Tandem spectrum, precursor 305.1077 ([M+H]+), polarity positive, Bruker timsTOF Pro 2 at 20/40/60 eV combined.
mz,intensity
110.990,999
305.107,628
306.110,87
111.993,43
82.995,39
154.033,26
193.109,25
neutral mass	304.0994
precursor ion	C14H17N4O2S+
fragments	110.990 C5H3OS+, 82.995 C4H3S+
formula	C14H16N4O2S
rdbe	9
groups	amide; methoxy; piperazine; thiophene; pyrimidine
smiles	COc1ccnc(N2CCN(C(=O)c3cccs3)CC2)n1
